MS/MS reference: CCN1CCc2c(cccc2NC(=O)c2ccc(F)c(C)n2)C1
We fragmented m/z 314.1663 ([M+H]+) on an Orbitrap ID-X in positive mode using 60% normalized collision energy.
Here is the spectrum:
Abundant (30-100%) at m/z 128.0507.
Less abundant (5-30%) at m/z 58.0651 [C3H8N+] 156.0456 251.0981 [C16H12FN2+] 115.0543 [C9H7+] 110.0401 [C6H5FN+] 239.0982 [C15H12FN2+].
Low abundance (0-5%) at m/z 83.0291 203.1183 [C12H15N2O+].
